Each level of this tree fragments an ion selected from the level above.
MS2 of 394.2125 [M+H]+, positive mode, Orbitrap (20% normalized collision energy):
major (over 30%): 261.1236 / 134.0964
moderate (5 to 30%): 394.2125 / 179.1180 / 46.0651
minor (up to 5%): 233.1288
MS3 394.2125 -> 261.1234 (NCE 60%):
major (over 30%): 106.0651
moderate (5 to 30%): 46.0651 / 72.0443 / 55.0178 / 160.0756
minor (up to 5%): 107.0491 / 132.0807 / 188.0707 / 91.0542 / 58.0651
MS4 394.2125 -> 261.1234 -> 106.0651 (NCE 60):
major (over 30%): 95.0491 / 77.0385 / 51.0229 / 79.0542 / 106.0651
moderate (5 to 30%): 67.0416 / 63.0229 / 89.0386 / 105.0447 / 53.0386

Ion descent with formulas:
C23H28N3O3+ -(C9H11N)-> C14H17N2O3+ -(C7H9NO3)-> C7H8N+
Q: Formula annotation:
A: C23H27N3O3
Q: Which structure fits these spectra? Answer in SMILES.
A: CCc1ccccc1N1CC(C(=O)Nc2ccc(CC(=O)N(C)C)cc2)CC1=O
